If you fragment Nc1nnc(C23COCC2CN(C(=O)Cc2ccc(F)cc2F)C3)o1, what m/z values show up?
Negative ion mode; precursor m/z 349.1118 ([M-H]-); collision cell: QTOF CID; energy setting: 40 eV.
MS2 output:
Large, over 30%: 195.0887 | Medium, 5 to 30%: 127.0362	134.0414	150.0359 | Small, up to 5%: 149.0294	155.0827	216.0815
CCS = 177.5
